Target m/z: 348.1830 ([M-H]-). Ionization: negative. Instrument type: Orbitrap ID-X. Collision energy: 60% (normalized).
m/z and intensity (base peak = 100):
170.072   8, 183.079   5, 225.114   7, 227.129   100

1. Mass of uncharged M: 349.1903
2. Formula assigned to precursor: C20H22N5O-
3. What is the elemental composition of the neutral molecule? C20H23N5O
4. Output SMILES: Cc1cc(C(=O)N2CCC(c3nc(-c4ccccc4)n[nH]3)CC2)c(C)[nH]1
